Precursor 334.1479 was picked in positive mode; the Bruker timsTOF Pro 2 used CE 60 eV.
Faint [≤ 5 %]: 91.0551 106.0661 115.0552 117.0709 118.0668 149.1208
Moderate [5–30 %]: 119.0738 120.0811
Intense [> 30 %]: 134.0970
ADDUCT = [M+H]+
FORMULA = C18H23NO3S
SMILES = CCc1cccc(CC)c1NS(=O)(=O)c1cc(C)ccc1OC
NAME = N-(2,6-diethylphenyl)-2-methoxy-5-methylbenzene-1-sulfonamide
